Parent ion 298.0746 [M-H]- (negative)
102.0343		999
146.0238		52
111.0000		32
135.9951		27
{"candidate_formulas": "C11H14ClF4N3 (+2.1 ppm), C16H14ClN3O (-2.2 ppm), C13H17NO5S (-2.9 ppm), C9H11ClFN9 (+2.9 ppm), C9H13F4N5S (-3.0 ppm); 17 CHNOPSFCl formulas within 5 ppm", "formula": "C16H14ClN3O", "fragments": "111.0000 C6H4Cl-; 102.0343 C7H4N-", "smiles": "CNC(=O)c1cc(Cl)ccc1NCc1ccc(C#N)cc1", "instrument": "Orbitrap ID-X", "collision_energy": "60% (normalized)"}
